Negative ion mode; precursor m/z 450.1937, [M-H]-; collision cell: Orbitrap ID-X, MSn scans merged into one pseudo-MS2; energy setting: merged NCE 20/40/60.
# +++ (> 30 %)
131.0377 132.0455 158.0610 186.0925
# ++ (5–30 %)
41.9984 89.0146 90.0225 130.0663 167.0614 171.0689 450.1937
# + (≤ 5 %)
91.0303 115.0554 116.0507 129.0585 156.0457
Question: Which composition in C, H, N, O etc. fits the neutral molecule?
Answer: C27H25N5O2
Question: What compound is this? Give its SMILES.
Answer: Cc1nn(-c2ccccc2)c2nc(C(=O)N3CCC(C4C(=O)Nc5ccccc54)CC3)ccc12
